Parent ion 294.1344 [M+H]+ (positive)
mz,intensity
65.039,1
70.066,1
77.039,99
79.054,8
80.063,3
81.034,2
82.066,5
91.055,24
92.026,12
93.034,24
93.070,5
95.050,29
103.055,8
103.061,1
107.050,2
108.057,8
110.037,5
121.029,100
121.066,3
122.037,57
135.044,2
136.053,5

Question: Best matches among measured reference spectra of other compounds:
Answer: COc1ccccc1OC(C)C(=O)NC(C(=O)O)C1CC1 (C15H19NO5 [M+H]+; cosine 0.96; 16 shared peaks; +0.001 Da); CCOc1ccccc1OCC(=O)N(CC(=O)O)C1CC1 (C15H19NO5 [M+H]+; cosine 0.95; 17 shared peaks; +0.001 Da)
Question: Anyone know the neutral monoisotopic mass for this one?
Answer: 293.1263
Question: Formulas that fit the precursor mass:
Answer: C15H19NO5 (+2.7 ppm), C13H16FN5O2 (-5.7 ppm), C10H19F4NO4 (+7.2 ppm); 23 CHNOPSFCl formulas within 10 ppm
Question: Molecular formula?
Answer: C15H19NO5
Question: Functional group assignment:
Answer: carboxylic acid; amide; benzene ring
Question: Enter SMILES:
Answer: CCOc1ccccc1OCC(=O)NC1(C(=O)O)CCC1
Question: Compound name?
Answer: 1-[2-(2-ethoxyphenoxy)acetamido]cyclobutane-1-carboxylic acid
Question: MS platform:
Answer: Bruker timsTOF Pro 2
Question: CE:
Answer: 60 eV
Question: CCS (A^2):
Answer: 166.0
